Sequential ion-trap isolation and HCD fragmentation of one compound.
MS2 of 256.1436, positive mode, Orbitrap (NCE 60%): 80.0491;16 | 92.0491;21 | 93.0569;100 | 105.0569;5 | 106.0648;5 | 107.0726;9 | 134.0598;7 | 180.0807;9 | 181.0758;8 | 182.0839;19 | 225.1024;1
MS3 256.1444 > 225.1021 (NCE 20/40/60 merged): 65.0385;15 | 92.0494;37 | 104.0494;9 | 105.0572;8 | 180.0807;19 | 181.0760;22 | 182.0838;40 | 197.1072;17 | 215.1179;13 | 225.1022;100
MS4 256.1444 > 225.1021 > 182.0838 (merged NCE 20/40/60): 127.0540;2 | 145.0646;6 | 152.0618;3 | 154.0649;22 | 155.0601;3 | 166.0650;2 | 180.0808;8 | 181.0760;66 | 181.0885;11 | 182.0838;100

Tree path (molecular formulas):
C15H18N3O+ -(CH5N)-> C14H13N2O+ -(C2H3O)-> C12H10N2+
1. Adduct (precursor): [M+H]+
2. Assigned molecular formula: C15H17N3O
3. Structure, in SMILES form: c1cc(CNc2cc(C(=O)NC)ccc2C)ccn1
